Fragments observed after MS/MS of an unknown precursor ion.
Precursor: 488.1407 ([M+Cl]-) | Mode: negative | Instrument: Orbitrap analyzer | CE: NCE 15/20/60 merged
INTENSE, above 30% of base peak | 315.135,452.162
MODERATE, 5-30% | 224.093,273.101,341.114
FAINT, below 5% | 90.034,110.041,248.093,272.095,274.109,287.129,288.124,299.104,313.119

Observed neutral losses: ClH (hydrogen chloride) to 452.162. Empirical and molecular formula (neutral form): C25H20FN7O. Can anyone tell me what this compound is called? SP-96. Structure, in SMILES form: Cn1cc(-c2ccc3c(Nc4cccc(NC(=O)Nc5cccc(F)c5)c4)ncnc3c2)cn1.
